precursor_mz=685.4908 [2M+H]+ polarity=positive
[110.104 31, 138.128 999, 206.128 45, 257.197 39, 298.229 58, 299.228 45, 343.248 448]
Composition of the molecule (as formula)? C20H30N4O
What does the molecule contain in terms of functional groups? amide, tertiary amine, aniline nitrogen, benzene ring, piperidine
What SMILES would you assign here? c12ccc(NC3CCN(C)C4CCCC34)cc1CN(CC(N)=O)CC2
Instrument: Bruker timsTOF Pro 2
Which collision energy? 60 eV
